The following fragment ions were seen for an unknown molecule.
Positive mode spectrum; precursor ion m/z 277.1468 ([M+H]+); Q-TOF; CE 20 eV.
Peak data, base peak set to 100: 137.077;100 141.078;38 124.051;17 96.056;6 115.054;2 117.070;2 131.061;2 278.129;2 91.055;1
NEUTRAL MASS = 276.1386
PRECURSOR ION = C14H18FN4O+
FORMULA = C14H17FN4O
SMILES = Cc1n[nH]c(CC(=O)NC(C)c2ccc(F)c(C)c2)n1
